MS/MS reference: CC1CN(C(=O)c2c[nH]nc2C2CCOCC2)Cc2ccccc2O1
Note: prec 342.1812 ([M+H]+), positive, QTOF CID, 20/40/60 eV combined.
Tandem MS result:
77.0395/5; 79.0552/4; 106.0661/19; 107.0633/6; 118.0533/8; 133.0769/61; 135.0560/7; 149.0721/6; 151.0877/10; 161.0719/21; 164.1076/38; 179.0826/100; 236.1402/5; 342.1814/46
Collision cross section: 175.7
